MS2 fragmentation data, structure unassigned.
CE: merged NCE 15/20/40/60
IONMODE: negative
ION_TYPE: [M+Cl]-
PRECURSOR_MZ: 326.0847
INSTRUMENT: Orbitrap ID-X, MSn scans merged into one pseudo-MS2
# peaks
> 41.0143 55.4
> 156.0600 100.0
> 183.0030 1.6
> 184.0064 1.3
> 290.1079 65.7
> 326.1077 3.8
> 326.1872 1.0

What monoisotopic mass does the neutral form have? 291.1154. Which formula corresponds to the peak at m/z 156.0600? C6H10N3S-. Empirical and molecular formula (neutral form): C13H17N5OS. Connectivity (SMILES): CC(C)(C)c1nsc(NC(=O)NCc2cccnc2)n1.
